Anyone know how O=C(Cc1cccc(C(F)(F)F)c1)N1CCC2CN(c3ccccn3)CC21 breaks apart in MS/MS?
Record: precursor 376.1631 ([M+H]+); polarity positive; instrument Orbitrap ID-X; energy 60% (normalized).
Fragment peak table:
DOMINANT: [96.0805,159.0417,107.0602]
INTERMEDIATE: [173.1077,190.1341,95.0601,79.0540,188.1184,145.0760,119.0603]
MINOR: [67.0539,94.0649]
